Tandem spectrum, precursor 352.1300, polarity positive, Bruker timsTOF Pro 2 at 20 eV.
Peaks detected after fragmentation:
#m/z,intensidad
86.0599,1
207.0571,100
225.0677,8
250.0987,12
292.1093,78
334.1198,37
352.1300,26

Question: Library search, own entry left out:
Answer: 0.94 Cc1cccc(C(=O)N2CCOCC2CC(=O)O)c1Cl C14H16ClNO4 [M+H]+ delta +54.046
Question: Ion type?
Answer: [M+H]+
Question: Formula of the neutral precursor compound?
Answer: C16H18FN3O5
Question: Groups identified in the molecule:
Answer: carboxylic acid; amide; urea; benzene ring; morpholine; aryl fluoride
Question: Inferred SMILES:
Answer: O=C(O)CC1COCCN1C(=O)c1cc(N2CCNC2=O)ccc1F
